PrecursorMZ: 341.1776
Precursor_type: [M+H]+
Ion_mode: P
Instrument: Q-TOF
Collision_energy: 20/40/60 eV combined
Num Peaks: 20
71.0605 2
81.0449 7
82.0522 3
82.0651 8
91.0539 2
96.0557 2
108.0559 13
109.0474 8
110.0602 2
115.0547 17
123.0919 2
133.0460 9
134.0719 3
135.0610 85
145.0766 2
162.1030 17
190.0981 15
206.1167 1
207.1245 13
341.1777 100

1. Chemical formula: C19H21FN4O
2. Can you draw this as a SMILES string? O=C(NC1CCc2ccc(F)cc21)C1CCN(c2cnccn2)CC1
